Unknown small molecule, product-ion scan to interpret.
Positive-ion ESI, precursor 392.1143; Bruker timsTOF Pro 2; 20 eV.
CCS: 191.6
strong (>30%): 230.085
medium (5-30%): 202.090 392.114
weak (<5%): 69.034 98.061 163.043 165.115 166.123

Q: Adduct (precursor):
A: [M+H]+
Q: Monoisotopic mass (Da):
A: 391.1065
Q: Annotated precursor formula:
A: C17H21F3NO4S+
Q: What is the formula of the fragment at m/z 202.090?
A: C9H16NO2S+
Q: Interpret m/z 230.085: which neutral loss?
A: C7H5F3O
Q: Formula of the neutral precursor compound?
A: C17H20F3NO4S
Q: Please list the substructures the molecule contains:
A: amide; sulfone; benzene ring; trifluoromethyl
Q: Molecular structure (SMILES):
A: CC(C)(Oc1ccc(C(F)(F)F)cc1)C(=O)N1CC(C2CS(=O)(=O)C2)C1
